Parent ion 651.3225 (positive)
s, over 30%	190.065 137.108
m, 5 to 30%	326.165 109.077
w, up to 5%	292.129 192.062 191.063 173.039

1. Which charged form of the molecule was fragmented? [2M+H]+
2. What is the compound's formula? C14H23N5O2S
3. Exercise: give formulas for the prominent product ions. 137.108 C8H13N2+, 109.077 C6H9N2+
4. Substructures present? sulfonamide, imidazole, pyrazole
5. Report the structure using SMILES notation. CCC(NS(=O)(=O)c1cn(C(C)C)cn1)c1cnn(CC)c1
6. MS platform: Bruker timsTOF Pro 2
7. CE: stepped 20/40/60 eV
8. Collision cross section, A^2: 246.1
